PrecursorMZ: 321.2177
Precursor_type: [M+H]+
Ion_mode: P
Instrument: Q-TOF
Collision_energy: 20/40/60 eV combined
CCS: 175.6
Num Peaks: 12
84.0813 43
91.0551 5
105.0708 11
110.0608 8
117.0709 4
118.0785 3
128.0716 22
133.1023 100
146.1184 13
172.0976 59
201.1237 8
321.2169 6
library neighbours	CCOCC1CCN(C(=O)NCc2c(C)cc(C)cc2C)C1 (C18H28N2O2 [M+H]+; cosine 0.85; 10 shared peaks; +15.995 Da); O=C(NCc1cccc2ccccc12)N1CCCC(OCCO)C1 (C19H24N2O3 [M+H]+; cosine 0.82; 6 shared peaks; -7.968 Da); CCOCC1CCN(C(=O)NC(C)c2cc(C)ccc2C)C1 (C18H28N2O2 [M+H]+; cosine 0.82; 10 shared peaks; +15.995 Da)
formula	C18H28N2O3
diagnostic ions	91.0551 = benzyl/tropylium; 84.0813 = tetrahydropyridinium (piperidine type)
groups	alcohol; urea; benzene ring; piperidine
smiles	Cc1cc(C)c(CNC(=O)N2CCCC(OCCO)C2)c(C)c1
